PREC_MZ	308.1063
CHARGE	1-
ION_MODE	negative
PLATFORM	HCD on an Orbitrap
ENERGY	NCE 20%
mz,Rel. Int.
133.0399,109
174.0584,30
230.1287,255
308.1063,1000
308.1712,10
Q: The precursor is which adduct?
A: [M-H]-
Q: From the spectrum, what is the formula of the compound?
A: C14H19N3O3S
Q: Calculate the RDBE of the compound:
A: 7
Q: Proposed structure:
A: CS(=O)(=O)N1CCC(CNc2nc3ccccc3o2)CC1
